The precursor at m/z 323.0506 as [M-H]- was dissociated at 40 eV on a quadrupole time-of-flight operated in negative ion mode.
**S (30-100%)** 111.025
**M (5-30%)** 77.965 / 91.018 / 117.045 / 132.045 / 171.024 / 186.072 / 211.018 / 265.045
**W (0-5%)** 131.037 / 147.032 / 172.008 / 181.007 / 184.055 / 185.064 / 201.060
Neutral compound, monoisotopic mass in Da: 324.0580
Precursor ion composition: C14H12FN2O4S-
Interpreted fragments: 211.018 C8H7N2O3S-, 171.024 C6H7N2O2S-, 132.045 C8H6NO-, 91.018 C6H3O-, 77.965 NO2S-
Determine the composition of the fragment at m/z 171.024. C6H7N2O2S-
If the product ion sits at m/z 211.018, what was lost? C6H5FO
What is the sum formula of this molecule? C14H13FN2O4S
Unsaturation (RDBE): 9
Functional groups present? amide; sulfonamide; benzene ring; aryl fluoride
Chemical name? 2-(4-fluorophenoxy)-N-(4-sulfamoylphenyl)acetamide
Any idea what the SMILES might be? NS(=O)(=O)c1ccc(NC(=O)COc2ccc(F)cc2)cc1
